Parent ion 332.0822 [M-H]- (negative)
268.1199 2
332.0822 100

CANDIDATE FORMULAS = C14H15N5O3S (-0.3 ppm), C22H11N3O (-2.2 ppm), C9H16ClN9OS (+2.3 ppm); 35 CHNOPSFCl formulas within 5 ppm
FORMULA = C14H15N5O3S
GROUPS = amide, sulfonamide, benzene ring
SMILES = CC1(NC(=O)c2ccc3c(c2)S(=O)(=O)Nc2ncnn2-3)CCC1
INSTRUMENT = Orbitrap ID-X
COLLISION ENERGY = NCE 20%
